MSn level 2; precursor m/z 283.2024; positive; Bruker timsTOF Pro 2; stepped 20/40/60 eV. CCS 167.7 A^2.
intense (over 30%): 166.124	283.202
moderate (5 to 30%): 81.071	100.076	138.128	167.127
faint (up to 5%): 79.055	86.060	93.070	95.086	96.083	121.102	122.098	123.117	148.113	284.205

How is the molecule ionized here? [M+H]+. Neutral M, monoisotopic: 282.1943. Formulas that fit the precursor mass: C15H26N2O3 (+2.8 ppm), C13H28F2N2S (+3.5 ppm), C15H29ClF2 (+9.0 ppm); 10 CHNOPSFCl formulas within 10 ppm. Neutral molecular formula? C15H26N2O3. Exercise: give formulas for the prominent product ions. 166.124 C10H16NO+, 138.128 C9H16N+, 81.071 C6H9+. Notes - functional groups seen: urea, pyrrolidine. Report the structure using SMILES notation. O=C(NCC1COCCO1)N1CCCC1C1CCCC1.
